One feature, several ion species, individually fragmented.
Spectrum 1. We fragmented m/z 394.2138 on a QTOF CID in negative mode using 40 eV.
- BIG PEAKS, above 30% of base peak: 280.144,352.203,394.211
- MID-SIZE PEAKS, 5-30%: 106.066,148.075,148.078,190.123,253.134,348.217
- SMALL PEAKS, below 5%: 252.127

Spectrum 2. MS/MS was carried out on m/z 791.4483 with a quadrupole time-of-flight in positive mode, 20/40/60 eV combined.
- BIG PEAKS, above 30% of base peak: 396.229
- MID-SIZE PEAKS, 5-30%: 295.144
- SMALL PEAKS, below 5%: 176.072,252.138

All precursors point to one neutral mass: 395.2211 from 394.2138 as [M-H]-, 395.2205 from 791.4483 as [2M+H]+.
{"formula": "C23H29N3O3", "fragments": "from the [2M+H]+ precursor, 396.229 C23H30N3O3+; 295.144 C18H19N2O2+", "smiles": "CC(=O)Nc1cc(C(=O)NCc2cccc(CN3CCOC(C)C3)c2)ccc1C"}
